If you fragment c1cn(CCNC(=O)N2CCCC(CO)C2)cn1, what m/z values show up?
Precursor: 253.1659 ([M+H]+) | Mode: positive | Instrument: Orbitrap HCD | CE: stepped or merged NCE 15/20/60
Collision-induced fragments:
185.1286; 999
253.1662; 173
81.0699; 110
88.0393; 57
79.0542; 46
98.0965; 37
44.0495; 33
55.0542; 31
43.0179; 30
57.0335; 27
99.0553; 24
69.0699; 22
96.0808; 20
